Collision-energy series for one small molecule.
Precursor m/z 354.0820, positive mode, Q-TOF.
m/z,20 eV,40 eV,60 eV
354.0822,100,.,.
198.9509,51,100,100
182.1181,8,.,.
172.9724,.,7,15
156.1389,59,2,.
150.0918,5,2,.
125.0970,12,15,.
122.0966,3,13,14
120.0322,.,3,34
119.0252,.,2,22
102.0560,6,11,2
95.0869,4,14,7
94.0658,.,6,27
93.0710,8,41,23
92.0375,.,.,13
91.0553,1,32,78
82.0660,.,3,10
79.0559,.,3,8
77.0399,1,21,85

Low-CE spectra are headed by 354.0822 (C15H21BrN3O2+); high-CE spectra are headed by 198.9509 (C6H4BrN2O+).
Question: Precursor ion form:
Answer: [M+H]+
Question: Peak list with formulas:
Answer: 198.9509 C6H4BrN2O+; 172.9724 C5H6BrN2+; 156.1389 C9H18NO+; 125.0970 C8H13O+; 122.0966 C8H12N+; 120.0322 C6H4N2O+; 119.0252 C6H3N2O+; 95.0869 C7H11+
Question: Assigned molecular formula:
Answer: C15H20BrN3O2
Question: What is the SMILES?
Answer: COC1CC(N(C)C(=O)Nc2ccncc2Br)C12CCC2
Question: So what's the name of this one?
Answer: 1-(3-bromopyridin-4-yl)-3-{3-methoxyspiro[3.3]heptan-1-yl}-3-methylurea
